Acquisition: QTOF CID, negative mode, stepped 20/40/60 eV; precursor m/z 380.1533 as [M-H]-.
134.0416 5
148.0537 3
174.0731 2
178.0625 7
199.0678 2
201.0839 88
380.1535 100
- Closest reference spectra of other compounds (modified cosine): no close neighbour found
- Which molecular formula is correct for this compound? C20H20FN5O2
- Precursor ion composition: C20H19FN5O2-
- Identify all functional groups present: amide, benzene ring, pyrazole, aryl fluoride
- Can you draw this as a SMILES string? O=C(Nc1cc(C2CCCO2)n[nH]1)c1nn(-c2cccc(F)c2)c2c1CCC2
